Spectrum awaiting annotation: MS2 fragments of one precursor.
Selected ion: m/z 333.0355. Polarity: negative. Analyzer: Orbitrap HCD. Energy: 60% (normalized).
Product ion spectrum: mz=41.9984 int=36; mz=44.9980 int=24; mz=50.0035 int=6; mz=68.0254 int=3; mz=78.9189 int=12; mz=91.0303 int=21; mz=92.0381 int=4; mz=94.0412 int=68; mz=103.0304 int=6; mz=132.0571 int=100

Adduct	[M-H]-
Formula	C14H15BrN4O
Groups	amide; benzene ring; aryl bromide
Smiles	CC(NC(=O)C1(c2cccc(Br)c2)CC1)c1ncn[nH]1
